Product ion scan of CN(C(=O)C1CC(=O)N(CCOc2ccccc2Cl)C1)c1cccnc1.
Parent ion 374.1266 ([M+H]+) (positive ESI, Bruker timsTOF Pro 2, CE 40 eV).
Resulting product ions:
68.0505 4 C4H6N+
82.0660 12 C5H8N+
109.0766 34 C6H9N2+
110.0607 83 C6H8NO+
121.0767 4 C7H9N2+
135.0560 9 C7H7N2O+
155.0262 10 C8H8ClO+
161.0716 5 C9H9N2O+
163.0872 100 C9H11N2O+
175.0873 4 C10H11N2O+
184.0530 39 C9H11ClNO+
189.1030 19 C11H13N2O+
191.0822 12 C10H11N2O2+
203.0824 8 C11H11N2O2+
217.0982 12
246.1243 32 C13H16N3O2+
